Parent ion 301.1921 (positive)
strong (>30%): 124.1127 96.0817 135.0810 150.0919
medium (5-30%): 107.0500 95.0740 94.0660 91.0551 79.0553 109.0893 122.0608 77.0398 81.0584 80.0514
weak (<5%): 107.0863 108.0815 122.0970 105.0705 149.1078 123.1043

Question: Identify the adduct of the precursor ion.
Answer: [M+H]+
Question: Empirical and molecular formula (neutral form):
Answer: C18H24N2O2
Question: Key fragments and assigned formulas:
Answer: 150.0919 C9H12NO+; 135.0810 C9H11O+; 124.1127 C8H14N+; 107.0500 C7H7O+; 96.0817 C6H10N+
Question: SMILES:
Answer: CCOc1cccc(CNC(=O)c2cc(C)n(CC)c2C)c1
Question: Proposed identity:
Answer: N-[(3-ethoxyphenyl)methyl]-1-ethyl-2,5-dimethyl-1H-pyrrole-3-carboxamide
Question: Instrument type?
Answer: Bruker timsTOF Pro 2
Question: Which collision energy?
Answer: 40 eV
Question: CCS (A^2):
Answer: 179.5
